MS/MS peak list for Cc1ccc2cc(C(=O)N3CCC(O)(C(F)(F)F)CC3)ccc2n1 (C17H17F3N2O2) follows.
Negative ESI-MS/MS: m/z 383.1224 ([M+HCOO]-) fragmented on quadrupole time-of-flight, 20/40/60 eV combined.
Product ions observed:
- high [> 30 %]: 185.071
- mid [5–30 %]: 267.117 219.106 217.095 166.047
